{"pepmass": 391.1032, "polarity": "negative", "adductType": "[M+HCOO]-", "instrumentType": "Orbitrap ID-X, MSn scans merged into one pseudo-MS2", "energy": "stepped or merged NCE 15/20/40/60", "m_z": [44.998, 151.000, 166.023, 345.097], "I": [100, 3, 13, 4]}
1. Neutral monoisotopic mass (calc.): 346.1053
2. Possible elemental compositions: C13H25Cl2FN2OS (+0.4 ppm), C14H14F4N4O2 (-0.8 ppm), C12H19FN6OS2 (+1.2 ppm), C17H13F3N4O (+2.5 ppm); 48 CHNOPSFCl formulas within 5 ppm
3. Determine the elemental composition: C14H14F4N4O2
4. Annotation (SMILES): Cn1c(C(F)(F)F)nn(CCNC(=O)Cc2ccc(F)cc2)c1=O
